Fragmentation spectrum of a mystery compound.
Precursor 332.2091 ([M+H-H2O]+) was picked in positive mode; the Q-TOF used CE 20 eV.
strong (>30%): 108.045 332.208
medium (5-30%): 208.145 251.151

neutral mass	349.2114
precursor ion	C17H26N5O2+
fragments	251.151 C12H19N4O2+, 208.145 C11H18N3O+, 108.045 C6H6NO+
formula	C17H27N5O3
rdbe	7
groups	amide
smiles	C1C(C(=O)NC2CCCCC2Cc2nn(C)c(=O)n2C)CN1C(C)=O
